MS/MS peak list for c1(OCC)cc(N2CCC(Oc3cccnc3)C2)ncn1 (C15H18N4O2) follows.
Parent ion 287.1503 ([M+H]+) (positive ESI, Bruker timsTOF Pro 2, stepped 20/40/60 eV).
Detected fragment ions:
big peaks [above 30% of base peak]	287.1501 [C15H19N4O2+], 96.0453 [C5H6NO+], 164.0823 [C8H10N3O+], 192.1157
mid-size peaks [5-30%]	124.0510 [C5H6N3O+], 70.0667 [C4H8N+], 95.0254 [C4H3N2O+], 152.0842, 259.1201 [C13H15N4O2+], 120.0454 [C7H6NO+], 260.1216
small peaks [below 5%]	78.0341 [C5H4N+], 92.0521, 68.0131, 123.0683, 68.0518
Ion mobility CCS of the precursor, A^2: 169.9
